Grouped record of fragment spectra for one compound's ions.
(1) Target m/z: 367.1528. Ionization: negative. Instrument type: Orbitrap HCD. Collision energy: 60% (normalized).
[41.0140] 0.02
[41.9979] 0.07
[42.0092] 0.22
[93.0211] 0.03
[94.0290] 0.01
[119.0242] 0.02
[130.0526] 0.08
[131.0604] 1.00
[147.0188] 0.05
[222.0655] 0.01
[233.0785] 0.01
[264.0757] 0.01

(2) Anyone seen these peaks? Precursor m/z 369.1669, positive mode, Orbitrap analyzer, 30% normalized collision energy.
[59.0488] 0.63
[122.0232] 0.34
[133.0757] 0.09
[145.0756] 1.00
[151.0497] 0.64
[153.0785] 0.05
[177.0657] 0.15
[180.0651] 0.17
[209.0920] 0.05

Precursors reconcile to 368.1601 from 367.1528 as [M-H]-, 368.1596 from 369.1669 as [M+H]+.
Q: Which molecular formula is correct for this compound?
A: C18H20N6O3
Q: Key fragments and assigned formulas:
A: from the [M+H]+ precursor, 180.0651 C9H10NO3+, 177.0657 C9H9N2O2+, 151.0497 C7H7N2O2+, 122.0232 C6H4NO2+, 59.0488 C3H7O+
Q: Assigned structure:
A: COCCOc1cc(C(=O)NCc2nnnn2-c2ccc(C)cc2)ccn1
